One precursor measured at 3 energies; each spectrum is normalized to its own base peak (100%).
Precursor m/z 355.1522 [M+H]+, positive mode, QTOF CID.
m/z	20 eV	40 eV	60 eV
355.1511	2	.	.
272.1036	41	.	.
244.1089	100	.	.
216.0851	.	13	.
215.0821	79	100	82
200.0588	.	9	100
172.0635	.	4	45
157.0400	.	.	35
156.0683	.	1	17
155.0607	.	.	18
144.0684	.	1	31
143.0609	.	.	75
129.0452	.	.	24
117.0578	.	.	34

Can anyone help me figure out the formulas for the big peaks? 272.1036 C14H14N3O3+; 244.1089 C13H14N3O2+; 215.0821 C12H11N2O2+; 156.0683 C10H8N2+; 155.0607 C10H7N2+; 144.0684 C9H8N2+; 143.0609 C9H7N2+
Anyone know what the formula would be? C17H18N6O3
Annotation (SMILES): COc1ccc(C)cc1-n1ccc(C(=O)NCC(=O)Nc2cn[nH]c2)n1
